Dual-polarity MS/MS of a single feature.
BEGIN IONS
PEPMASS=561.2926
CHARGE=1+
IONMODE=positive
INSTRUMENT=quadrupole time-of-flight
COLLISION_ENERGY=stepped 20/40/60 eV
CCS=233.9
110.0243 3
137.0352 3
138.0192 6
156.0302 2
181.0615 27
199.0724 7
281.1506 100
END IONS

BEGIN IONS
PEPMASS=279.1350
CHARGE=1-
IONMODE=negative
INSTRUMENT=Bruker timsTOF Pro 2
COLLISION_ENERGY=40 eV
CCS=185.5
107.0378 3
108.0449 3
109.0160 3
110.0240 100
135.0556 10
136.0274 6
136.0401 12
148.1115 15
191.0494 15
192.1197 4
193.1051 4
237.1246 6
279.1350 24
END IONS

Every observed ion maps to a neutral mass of 280.1427 from 561.2926 as [2M+H]+, 280.1423 from 279.1350 as [M-H]-.
- Formula: C14H20N2O4
- Annotated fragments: from the [M-H]- precursor, 237.1246 C12H17N2O3-, 136.0274 C6H4N2O2-, 135.0556 C7H7N2O-, 110.0240 C5H4NO2-, 109.0160 C5H3NO2-
- Structure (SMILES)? CC(C)CC1COCCN1C(=O)c1cc(O)cc(O)n1
